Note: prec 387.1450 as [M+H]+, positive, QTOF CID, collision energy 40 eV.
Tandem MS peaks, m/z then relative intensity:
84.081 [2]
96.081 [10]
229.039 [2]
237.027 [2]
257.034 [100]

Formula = C17H18F4N4O2
Smiles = NCC1(O)CCN(C(=O)c2cnn(-c3ccccc3F)c2C(F)(F)F)CC1
